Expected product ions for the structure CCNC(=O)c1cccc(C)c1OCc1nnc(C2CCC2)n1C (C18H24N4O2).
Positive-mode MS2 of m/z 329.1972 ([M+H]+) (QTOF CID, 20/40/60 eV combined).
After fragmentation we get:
68.050, 0.08; 122.072, 0.88 C6H8N3+; 150.103, 1.00 C8H12N3+; 258.161, 0.04 C15H20N3O+; 284.140, 0.20 C16H18N3O2+; 329.198, 0.17 C18H25N4O2+
Ion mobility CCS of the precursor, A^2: 182.7
